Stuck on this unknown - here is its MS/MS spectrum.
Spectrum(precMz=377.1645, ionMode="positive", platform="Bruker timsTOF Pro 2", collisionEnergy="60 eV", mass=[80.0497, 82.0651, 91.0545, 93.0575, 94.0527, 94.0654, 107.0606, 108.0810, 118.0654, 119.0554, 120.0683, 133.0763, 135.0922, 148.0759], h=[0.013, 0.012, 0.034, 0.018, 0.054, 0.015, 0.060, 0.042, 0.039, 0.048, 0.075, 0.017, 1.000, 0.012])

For [M+H]+ the neutral molecule weighs 377.1645 - 1.0073 = 376.1572.
97 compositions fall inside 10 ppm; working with C18H24N4O3S (+0.8 ppm; RDBE 9).
Diagnostic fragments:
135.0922 C8H11N2+, loss of C10H14N2O3S
120.0683 C7H8N2+, loss of C11H17N2O3S
108.0810 C7H10N+, loss of C11H15N3O3S
107.0606 C6H7N2+, loss of C12H18N2O3S
94.0527 C5H6N2+, loss of C13H19N2O3S
Record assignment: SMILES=CNC(=O)c1cccc(CN(Cc2cn3c(n2)CCCC3)S(C)(=O)=O)c1; formula=C18H24N4O3S
